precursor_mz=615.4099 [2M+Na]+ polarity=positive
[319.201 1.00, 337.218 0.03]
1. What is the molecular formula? C16H28N2O3
2. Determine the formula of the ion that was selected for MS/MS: C32H56N4NaO6+
3. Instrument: Bruker timsTOF Pro 2
4. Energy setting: stepped 20/40/60 eV
5. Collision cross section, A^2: 253.1
